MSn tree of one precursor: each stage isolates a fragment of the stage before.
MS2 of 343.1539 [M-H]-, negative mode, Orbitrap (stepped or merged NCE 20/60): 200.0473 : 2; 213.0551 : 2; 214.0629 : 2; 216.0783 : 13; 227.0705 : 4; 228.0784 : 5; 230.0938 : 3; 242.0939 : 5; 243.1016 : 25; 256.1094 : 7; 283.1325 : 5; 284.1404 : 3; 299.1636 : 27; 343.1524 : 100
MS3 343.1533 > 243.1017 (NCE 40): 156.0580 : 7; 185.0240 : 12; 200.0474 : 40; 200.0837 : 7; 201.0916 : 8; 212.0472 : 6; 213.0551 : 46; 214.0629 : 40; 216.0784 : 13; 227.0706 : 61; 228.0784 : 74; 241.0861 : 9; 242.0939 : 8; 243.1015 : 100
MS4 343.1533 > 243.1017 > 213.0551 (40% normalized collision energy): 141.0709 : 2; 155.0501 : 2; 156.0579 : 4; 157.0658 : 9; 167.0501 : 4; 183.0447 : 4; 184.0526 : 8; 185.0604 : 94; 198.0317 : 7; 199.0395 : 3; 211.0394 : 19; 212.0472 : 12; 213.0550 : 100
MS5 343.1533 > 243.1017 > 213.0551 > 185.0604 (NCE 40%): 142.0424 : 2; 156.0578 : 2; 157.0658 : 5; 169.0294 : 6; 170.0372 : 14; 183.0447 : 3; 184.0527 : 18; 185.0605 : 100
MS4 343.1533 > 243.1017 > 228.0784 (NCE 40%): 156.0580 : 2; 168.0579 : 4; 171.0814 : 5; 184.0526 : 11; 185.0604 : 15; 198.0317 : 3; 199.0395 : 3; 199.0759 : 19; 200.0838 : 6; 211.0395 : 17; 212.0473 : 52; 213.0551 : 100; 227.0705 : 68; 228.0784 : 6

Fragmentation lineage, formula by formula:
C20H23O5- -(C5H8O2)-> C15H15O3- -(C2H6)-> C13H9O3- -(CO)-> C12H9O2-
C20H23O5- -(C5H8O2)-> C15H15O3- -(CH3)-> C14H12O3-
State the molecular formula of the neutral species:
C20H24O5
Please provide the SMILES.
CC(C)c1cc2c(c(O)c1O)C13CCCC(C)(C)C1C(OC3=O)C2=O
What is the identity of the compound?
Galdosol
Which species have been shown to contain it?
Salvia canariensis, Salvia officinalis, Salvia mellifera, Salvia lanata
